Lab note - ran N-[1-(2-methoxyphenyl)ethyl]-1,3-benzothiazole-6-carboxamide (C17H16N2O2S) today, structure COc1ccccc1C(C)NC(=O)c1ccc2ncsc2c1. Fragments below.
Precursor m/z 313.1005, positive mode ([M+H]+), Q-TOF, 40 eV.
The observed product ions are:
+ (≤ 5 %): 77.0398 [C6H5+] 136.0224 [C7H6NS+] 179.0283 [C8H7N2OS+] | ++ (5–30 %): 79.0557 [C6H7+] 103.0553 [C8H7+] 120.0578 [C8H8O+] 162.0019 [C8H4NOS+] | +++ (> 30 %): 105.0708 [C8H9+] 135.0812 [C9H11O+]
